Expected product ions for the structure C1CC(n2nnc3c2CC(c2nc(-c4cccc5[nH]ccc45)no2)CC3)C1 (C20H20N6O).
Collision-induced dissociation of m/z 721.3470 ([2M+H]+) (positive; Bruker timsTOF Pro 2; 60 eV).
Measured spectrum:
> ion 79.0541: 4
> ion 81.0696: 13
> ion 94.0660: 23
> ion 106.0657: 5
> ion 122.0606: 9
> ion 122.0715: 10 C6H8N3+
> ion 148.1122: 24
> ion 150.0660: 20
> ion 158.0721: 49 C9H8N3+
> ion 170.0726: 5 C10H8N3+
> ion 176.1188: 61 C10H14N3+
> ion 204.1135: 35
> ion 212.1184: 14 C13H14N3+
> ion 279.1248: 11
> ion 307.1329: 18 C16H15N6O+
> ion 361.1770: 100 C20H21N6O+
